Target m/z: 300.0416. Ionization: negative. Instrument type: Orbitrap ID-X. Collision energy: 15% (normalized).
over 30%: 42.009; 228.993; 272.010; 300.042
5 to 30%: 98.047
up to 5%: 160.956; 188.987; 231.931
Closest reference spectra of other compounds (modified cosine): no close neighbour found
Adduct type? [M-H]-
What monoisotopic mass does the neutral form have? 301.0497
MolecularFormula: C11H13Cl2N5O
Can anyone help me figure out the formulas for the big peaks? 272.010 C9H8Cl2N5O-; 98.047 C2H4N5-
Putative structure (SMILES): CCOc1c(Cl)cc(Cl)cc1CNc1nnnn1C
